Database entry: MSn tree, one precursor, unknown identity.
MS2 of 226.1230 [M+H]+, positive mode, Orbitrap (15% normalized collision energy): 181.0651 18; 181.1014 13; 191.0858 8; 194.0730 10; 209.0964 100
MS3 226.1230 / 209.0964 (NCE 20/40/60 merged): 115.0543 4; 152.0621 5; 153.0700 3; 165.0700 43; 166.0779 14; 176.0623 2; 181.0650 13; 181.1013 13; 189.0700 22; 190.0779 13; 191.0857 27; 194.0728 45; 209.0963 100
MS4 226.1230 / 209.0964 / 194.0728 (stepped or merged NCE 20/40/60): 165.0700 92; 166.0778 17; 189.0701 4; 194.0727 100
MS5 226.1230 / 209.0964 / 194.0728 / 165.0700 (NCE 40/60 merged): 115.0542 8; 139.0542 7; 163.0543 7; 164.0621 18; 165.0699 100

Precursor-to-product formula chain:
C15H16NO+, minus H3N gives C15H13O+, minus CH3 gives C14H10O+, minus CHO gives C13H9+
FORMULA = C15H15NO
NAME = OG-L002
SMILES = NC1CC1c1ccc(-c2cccc(O)c2)cc1
